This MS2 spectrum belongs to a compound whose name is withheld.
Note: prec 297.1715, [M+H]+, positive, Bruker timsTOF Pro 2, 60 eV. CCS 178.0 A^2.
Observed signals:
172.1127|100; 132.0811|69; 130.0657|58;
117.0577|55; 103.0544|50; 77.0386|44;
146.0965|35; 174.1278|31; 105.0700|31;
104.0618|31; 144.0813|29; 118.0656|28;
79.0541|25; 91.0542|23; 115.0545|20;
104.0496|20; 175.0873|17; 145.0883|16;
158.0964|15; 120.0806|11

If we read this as [M+H]+, the neutral should be 297.1715 - 1.0073 = 296.1642 Da.
10 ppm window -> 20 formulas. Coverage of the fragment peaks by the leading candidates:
C17H20N4O +1.7 ppm, 100%
C14H21FN4O2 -2.1 ppm, 100%
C15H25N2O2P -3.9 ppm, 100%
C10H17FN10 +6.9 ppm, 98%
C14H24N4OS -9.7 ppm, 100%
NOTE: C17H20N4O and C14H21FN4O2 tie on coverage -> reporting C17H20N4O (+1.7 ppm, RDBE 10)
Identify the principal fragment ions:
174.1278 C12H16N+, loss of C5H5N3O
172.1127 C12H14N+, loss of C5H7N3O
146.0965 C10H12N+, loss of C7H9N3O
132.0811 C9H10N+, loss of C8H11N3O
130.0657 C9H8N+, loss of C8H13N3O
117.0577 C8H7N+, loss of C9H14N3O
105.0700 C8H9+, loss of C9H12N4O
103.0544 C8H7+, loss of C9H14N4O
77.0386 C6H5+, loss of C11H16N4O; phenyl
Here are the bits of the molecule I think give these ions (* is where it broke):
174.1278 *C(C)c1cccc(N2CCCC2)c1
172.1127 *C(C)c1cccc(N2CCCC2)c1
146.0965 *c1cccc(N2CCCC2)c1
117.0577 *NC(C)c1cccc(*)c1
Assigned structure c1cnc(C(=O)NC(C)c2cccc(N3CCCC3)c2)cn1; molecular formula C17H20N4O.
